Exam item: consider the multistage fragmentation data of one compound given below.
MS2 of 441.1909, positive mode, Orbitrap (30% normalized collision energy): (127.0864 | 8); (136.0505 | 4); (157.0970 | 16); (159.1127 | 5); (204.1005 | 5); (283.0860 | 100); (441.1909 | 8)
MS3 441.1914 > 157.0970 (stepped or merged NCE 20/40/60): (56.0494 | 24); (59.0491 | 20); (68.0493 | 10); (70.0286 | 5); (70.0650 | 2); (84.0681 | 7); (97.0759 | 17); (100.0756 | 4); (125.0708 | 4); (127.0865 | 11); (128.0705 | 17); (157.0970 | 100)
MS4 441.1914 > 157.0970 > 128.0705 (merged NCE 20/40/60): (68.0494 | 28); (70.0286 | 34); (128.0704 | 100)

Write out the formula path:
C18H29N6O5S+ -(C11H16N4O3S)-> C7H13N2O2+ -(CH3N)-> C6H10NO2+
1. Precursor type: [M+H]+
2. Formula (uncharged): C18H28N6O5S
3. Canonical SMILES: COCCN1CCN(C(=O)Nc2ccc(N3CCN(S(C)(=O)=O)CC3)nc2)CC1=O
